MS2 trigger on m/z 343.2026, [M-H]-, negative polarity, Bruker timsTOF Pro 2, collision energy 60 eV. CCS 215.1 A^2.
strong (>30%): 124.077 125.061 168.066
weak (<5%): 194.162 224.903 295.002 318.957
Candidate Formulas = C18H30F2N2S (+0.3 ppm), C20H28N2O3 (-0.3 ppm), C20H31ClF2 (+4.8 ppm), C16H24N8O (+7.5 ppm); 25 CHNOPSFCl formulas within 10 ppm
Formula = C20H28N2O3
Fragments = 168.066 C8H10NO3-, 125.061 C7H9O2-, 124.077 C7H10NO-
Smiles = CCc1ccc(C2CCN(C(=O)NC3CCC(C(=O)O)CC3)C2)cc1
Name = 4-{[3-(4-ethylphenyl)pyrrolidine-1-carbonyl]amino}cyclohexane-1-carboxylic acid
